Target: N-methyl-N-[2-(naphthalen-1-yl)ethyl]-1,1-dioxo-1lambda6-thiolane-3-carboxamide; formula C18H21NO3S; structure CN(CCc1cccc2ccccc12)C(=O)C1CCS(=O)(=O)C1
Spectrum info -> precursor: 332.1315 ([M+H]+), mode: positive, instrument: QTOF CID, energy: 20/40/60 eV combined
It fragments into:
155.0861 100 C12H11+
332.1319 34 C18H22NO3S+
153.0704 18 C12H9+
154.0775 10 C12H10+
129.0702 7 C10H9+
127.0547 7 C10H7+
115.0548 7
128.0623 5 C10H8+
186.1284 4 C13H16N+
129.0010 2 C5H5O2S+
152.0625 2 C12H8+
77.0390 2 C6H5+
CCS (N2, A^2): 170.0
